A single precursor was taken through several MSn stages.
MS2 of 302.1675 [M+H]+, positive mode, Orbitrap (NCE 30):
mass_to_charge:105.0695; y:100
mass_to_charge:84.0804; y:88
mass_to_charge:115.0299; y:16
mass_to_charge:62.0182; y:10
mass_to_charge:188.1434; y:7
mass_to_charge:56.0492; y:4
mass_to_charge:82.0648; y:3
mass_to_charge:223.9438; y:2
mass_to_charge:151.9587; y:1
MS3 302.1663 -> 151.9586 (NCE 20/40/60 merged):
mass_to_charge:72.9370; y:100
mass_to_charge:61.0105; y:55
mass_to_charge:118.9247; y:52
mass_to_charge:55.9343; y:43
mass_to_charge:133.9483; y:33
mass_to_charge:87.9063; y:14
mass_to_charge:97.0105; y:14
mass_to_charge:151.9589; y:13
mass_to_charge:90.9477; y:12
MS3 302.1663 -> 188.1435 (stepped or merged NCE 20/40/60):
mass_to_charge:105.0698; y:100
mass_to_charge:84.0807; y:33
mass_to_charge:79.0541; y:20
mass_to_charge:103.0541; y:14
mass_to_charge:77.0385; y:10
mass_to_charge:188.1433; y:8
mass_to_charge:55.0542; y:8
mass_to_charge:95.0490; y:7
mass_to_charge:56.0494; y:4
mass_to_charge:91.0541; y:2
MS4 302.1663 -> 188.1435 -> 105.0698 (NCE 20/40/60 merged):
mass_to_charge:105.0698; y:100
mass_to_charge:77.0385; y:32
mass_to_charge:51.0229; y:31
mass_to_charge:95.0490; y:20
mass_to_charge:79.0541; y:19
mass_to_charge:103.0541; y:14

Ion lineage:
C17H21FN3O+ -(C4H3FN2O)-> C13H18N+ -(C5H9N)-> C8H9+
Q: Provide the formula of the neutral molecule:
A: C17H20FN3O
Q: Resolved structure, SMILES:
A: CC(c1ccccc1)N1CCC(Oc2ncc(F)cn2)CC1
